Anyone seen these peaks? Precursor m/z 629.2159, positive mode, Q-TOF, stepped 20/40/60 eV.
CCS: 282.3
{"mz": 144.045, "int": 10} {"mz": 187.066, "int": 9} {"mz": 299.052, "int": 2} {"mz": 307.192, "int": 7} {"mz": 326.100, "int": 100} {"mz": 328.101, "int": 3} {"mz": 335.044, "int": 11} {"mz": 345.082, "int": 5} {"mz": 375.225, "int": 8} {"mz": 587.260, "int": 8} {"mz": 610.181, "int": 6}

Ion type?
[2M+Na]+
Monoisotopic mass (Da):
303.1120
Give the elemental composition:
C17H13N5O
Fragment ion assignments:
326.100 C17H13N5NaO+; 144.045 C9H6NO+
Which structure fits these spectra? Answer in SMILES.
O=C(Nc1cccc(-c2nnc[nH]2)c1)c1cccc2cc[nH]c12
